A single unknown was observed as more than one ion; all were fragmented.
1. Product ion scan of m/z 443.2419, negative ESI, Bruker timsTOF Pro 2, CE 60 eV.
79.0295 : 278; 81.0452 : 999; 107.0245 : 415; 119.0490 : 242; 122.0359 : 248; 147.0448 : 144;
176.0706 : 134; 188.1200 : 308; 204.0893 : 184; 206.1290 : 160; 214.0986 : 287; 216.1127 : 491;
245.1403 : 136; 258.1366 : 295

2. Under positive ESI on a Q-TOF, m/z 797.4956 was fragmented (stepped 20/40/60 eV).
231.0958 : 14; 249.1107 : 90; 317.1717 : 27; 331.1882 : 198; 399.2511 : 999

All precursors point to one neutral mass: 398.2437 from 443.2419 as [M+HCOO]-, 398.2442 from 797.4956 as [2M+H]+.
Formula	C21H30N6O2
Fragments	from the [2M+H]+ precursor, 399.2511 C21H31N6O2+; 331.1882 C16H23N6O2+; 249.1107 C10H13N6O2+
Smiles	C1CCCCC1NC(=O)Cn1cc(C(=O)Nc2cnn(C3CCCC3)c2C)cn1
